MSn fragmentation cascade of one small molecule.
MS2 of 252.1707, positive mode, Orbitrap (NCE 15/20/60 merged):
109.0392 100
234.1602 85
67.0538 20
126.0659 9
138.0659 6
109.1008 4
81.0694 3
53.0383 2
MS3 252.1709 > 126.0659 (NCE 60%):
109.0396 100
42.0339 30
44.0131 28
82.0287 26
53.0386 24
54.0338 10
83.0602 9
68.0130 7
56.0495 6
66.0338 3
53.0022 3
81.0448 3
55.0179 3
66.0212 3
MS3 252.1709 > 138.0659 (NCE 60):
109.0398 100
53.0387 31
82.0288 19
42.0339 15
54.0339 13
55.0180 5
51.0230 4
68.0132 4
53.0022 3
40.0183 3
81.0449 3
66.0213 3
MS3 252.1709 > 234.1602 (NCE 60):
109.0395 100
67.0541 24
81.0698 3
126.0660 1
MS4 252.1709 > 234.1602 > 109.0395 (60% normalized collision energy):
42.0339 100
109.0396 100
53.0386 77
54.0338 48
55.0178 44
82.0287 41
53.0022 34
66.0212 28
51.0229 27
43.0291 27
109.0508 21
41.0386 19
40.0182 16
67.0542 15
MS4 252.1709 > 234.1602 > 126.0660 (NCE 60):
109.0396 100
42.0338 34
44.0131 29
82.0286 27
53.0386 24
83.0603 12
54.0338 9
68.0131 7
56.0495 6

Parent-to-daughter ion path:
C13H22N3O2+ -(C8H14O)-> C5H8N3O+
C13H22N3O2+ -(C7H14O)-> C6H8N3O+
C13H22N3O2+ -(H2O)-> C13H20N3O+ -(C8H15N)-> C5H5N2O+
C13H22N3O2+ -(H2O)-> C13H20N3O+ -(C8H12)-> C5H8N3O+
Which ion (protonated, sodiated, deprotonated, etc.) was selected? [M+H]+
MolecularFormula: C13H21N3O2
Inferred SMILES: Cn1cc(C(=O)NCC2(O)CCCCCC2)cn1
Which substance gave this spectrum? N-[(1-hydroxycycloheptyl)methyl]-1-methyl-1H-pyrazole-4-carboxamide
